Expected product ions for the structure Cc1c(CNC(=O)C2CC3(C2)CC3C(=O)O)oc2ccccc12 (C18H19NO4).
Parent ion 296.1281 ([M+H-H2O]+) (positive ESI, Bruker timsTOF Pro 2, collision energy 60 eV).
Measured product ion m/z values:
[77.0384,8]
[79.0549,4]
[81.0721,5]
[89.0400,3]
[90.0471,4]
[91.0553,63]
[103.0551,4]
[105.0709,4]
[107.0502,2]
[115.0549,100]
[116.0624,12]
[117.0711,13]
[126.0475,2]
[127.0552,28]
[144.0590,4]
[145.0655,73]
CCS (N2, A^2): 177.8
